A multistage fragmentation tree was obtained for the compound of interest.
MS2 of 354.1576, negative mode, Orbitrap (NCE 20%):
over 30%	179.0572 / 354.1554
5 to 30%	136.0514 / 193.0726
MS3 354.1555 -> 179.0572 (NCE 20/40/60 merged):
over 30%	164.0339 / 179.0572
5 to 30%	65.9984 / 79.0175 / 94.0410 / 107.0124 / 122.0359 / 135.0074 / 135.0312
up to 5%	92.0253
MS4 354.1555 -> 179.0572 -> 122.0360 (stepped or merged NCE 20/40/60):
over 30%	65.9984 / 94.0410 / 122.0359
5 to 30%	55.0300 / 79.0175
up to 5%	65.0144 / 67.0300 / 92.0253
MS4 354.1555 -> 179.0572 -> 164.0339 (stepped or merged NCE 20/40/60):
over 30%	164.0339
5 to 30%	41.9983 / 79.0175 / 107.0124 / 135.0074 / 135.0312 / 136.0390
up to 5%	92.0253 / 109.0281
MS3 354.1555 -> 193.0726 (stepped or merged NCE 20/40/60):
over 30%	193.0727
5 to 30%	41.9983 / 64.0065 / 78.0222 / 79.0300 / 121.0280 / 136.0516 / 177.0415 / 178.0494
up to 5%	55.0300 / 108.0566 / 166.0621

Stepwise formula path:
C18H20N5O3- -(C11H13NO)-> C7H7N4O2- -(C2H3NO)-> C5H4N3O-
C18H20N5O3- -(C11H13NO)-> C7H7N4O2- -(CH3)-> C6H4N4O2-
C18H20N5O3- -(C10H11NO)-> C8H9N4O2-
{"adduct": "[M-H]-", "formula": "C18H21N5O3", "class": "Organoheterocyclic compounds > Imidazopyrimidines > Purines and purine derivatives", "smiles": "CC(C)c1ccc(NC(=O)Cn2cnc3c2c(=O)n(C)c(=O)n3C)cc1"}
